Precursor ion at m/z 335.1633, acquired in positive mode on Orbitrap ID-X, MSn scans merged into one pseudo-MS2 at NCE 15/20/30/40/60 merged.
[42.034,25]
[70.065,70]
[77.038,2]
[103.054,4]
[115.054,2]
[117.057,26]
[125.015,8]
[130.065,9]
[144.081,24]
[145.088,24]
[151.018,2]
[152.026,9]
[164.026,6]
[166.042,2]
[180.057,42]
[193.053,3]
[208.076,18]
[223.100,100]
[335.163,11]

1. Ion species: [M+H]+
2. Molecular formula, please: C17H23ClN4O
3. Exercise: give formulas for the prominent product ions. 223.100 C12H16ClN2+, 180.057 C10H11ClN+, 145.088 C10H11N+, 144.081 C10H10N+, 130.065 C9H8N+, 117.057 C8H7N+, 70.065 C4H8N+, 42.034 C2H4N+
4. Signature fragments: 125.015 = chlorobenzyl
5. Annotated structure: Cc1ccc(Cl)cc1N1CCN(Cc2nc(C(C)C)no2)CC1
6. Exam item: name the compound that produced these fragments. 1-(5-chloro-2-methylphenyl)-4-{[3-(propan-2-yl)-1,2,4-oxadiazol-5-yl]methyl}piperazine
